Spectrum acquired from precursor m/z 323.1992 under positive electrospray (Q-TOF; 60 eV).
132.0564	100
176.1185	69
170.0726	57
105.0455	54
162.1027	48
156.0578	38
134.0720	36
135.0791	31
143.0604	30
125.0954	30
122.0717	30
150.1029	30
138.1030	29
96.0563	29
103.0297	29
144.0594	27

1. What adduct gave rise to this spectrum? [M+H]+
2. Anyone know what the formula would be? C18H22N6
3. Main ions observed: 176.1185 C10H14N3+; 170.0726 C10H8N3+; 162.1027 C9H12N3+; 132.0564 C7H6N3+; 105.0455 C6H5N2+
4. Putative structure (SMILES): CC(C)c1n[nH]c(C2CN(c3ccc(C#N)nc3)CC2C2CC2)n1
